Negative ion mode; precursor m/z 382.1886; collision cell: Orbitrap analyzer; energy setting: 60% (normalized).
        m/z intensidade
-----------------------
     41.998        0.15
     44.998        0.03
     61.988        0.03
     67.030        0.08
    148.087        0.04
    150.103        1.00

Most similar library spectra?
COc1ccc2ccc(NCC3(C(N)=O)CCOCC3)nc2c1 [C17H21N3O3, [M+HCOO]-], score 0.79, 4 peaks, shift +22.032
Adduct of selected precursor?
[M+HCOO]-
Possible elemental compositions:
C19H23N5O (+0.4 ppm), C11H27N7O3S (+2.3 ppm), C14H23F4N5 (+4.3 ppm), C18H27NO5 (+4.4 ppm); 11 CHNOPSFCl formulas within 5 ppm
Which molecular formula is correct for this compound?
C19H23N5O
Major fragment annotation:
148.087 C8H10N3-, 67.030 C3H3N2-, 41.998 CNO-
Substructure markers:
41.998 = cyanate
Canonical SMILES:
c1cccc2[nH]cc(CCNC(=O)N3CCCCC3c3ncc[nH]3)c12
